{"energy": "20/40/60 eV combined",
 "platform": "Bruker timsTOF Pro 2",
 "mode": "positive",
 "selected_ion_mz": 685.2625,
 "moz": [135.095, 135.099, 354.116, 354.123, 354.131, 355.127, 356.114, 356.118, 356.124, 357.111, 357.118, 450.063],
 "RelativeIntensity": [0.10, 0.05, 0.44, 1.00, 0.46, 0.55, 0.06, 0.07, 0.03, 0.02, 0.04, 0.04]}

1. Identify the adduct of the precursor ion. [2M+Na]+
2. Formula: C17H21N3O2S
3. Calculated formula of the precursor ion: C34H42N6NaO4S2+
4. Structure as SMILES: S(=O)(=O)(NCc1cn2c(n1)CCCC2)c1ccc2c(c1)CCC2
